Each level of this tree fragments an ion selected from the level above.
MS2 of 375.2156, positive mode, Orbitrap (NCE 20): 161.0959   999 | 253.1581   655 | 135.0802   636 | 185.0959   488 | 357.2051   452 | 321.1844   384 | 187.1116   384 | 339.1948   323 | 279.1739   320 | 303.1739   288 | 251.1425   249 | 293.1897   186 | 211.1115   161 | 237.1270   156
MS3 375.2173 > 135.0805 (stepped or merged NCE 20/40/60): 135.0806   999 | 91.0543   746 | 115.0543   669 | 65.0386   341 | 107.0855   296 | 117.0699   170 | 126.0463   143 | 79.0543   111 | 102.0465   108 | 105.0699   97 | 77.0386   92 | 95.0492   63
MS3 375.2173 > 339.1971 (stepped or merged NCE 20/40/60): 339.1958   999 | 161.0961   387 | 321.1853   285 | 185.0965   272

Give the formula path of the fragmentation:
C22H31O5+ -(C13H20O4)-> C9H11O+
C22H31O5+ -(H4O2)-> C22H27O3+
adduct: [M+H]+
formula: C22H30O5
class: Lipids and lipid-like molecules > Steroids and steroid derivatives > Hydroxysteroids
smiles: CC1CC2C(C(O)CC3(C)C2CCC3(O)C(=O)CO)C2(C)C=CC(=O)C=C12
name: methylprednisolone
